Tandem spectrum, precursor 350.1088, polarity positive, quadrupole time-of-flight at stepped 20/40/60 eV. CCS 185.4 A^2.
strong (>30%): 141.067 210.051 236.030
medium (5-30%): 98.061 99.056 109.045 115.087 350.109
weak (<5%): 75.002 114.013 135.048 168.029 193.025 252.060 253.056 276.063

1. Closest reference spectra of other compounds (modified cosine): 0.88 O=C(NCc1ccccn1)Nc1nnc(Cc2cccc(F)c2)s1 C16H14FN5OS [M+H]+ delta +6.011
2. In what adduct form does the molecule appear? [M+H]+
3. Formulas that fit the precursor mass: C9H24ClN5O3S2 (+1.8 ppm), C15H16FN5O2S (+1.9 ppm), C22H17ClFN (-5.2 ppm); 85 CHNOPSFCl formulas within 10 ppm
4. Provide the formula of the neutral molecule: C15H16FN5O2S
5. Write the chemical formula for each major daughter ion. 253.056 C10H10FN4OS+; 236.030 C10H7FN3OS+; 210.051 C9H9FN3S+; 141.067 C6H9N2O2+; 115.087 C5H11N2O+; 109.045 C7H6F+; 99.056 C4H7N2O+; 98.061 C5H8NO+
6. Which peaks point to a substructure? 109.045 = fluorobenzyl
7. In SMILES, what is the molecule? CN1CC(NC(=O)Nc2nnc(Cc3cccc(F)c3)s2)CC1=O
